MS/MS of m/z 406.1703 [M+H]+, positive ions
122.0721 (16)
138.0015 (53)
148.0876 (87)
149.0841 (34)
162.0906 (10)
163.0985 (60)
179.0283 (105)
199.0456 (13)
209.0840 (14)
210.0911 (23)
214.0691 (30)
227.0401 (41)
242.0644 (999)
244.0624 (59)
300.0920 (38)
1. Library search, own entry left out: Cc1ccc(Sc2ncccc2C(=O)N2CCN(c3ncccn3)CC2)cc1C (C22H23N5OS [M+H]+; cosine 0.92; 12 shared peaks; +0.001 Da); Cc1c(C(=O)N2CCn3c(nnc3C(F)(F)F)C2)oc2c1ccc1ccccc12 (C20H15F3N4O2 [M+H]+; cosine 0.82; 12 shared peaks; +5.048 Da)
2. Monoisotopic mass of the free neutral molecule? 405.1623
3. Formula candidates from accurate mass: C19H30ClFNO3P (-1.4 ppm), C22H23N5OS (+1.7 ppm), C12H24N9O5P (-1.9 ppm), C14H28FNO11 (-4.0 ppm); 117 CHNOPSFCl formulas within 10 ppm
4. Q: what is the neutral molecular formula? C22H23N5OS
5. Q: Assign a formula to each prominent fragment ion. 242.0644 C14H12NOS+, 179.0283 C8H7N2OS+, 163.0985 C8H11N4+, 148.0876 C8H10N3+, 138.0015 C6H4NOS+
6. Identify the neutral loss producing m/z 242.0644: C8H12N4
7. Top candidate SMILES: Cc1ccc(C)c(Sc2ncccc2C(=O)N2CCN(c3ncccn3)CC2)c1
8. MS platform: Bruker timsTOF Pro 2
9. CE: 40 eV
10. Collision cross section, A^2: 203.1
